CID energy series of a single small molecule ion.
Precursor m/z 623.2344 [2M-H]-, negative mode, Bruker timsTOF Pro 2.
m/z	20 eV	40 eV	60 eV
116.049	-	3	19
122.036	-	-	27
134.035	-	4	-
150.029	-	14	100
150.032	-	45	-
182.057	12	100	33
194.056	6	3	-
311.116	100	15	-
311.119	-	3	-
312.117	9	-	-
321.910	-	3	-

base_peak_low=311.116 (C16H15N4O3-); base_peak_high=150.029 (C6H4N3O2-)
FRAGMENTS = 311.116 C16H15N4O3-, 182.057 C7H8N3O3-, 150.032 C6H4N3O2-, 150.029 C6H4N3O2-, 122.036 C5H4N3O-, 116.049 C8H6N-
FORMULA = C16H16N4O3
SMILES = COC(=O)C(Cc1c[nH]c2ccccc12)NC(=O)c1cc[nH]n1
